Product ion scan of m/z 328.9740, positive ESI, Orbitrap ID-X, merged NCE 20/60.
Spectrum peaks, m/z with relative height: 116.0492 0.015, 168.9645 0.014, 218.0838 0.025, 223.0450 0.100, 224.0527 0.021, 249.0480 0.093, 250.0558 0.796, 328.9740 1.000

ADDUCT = [M+H]+
FORMULA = C15H9BrN2S
SMILES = Brc1ccc(-c2cn3c(n2)sc2ccccc23)cc1
NAME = 2-(4-bromophenyl)benzo[d]imidazo[2,1-b]thiazole
